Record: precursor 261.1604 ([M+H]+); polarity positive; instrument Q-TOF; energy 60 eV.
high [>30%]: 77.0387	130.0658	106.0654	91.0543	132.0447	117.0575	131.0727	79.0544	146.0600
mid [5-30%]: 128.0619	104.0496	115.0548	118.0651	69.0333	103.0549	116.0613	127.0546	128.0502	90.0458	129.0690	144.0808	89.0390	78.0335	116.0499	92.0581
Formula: C15H20N2O2
Smiles: C1CC1C(=O)Nc1cccc(CNC(=O)C(C)C)c1
